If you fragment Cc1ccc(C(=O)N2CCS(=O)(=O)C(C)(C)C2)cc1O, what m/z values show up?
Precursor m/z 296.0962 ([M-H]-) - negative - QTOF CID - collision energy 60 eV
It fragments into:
abundant at m/z 106.043 [C7H6O-],107.051 [C7H7O-].
less abundant at m/z 132.045 [C8H6NO-],160.040 [C9H6NO2-],173.049 [C10H7NO2-],188.071 [C11H10NO2-],204.104 [C12H14NO2-].
low abundance at m/z 63.963 [O2S-],90.986 [C2H3O2S-],105.035 [C7H5O-],133.066,146.060 [C9H8NO-],149.060 [C9H9O2-],161.048 [C9H7NO2-],176.070 [C10H10NO2-].
CCS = 170.0
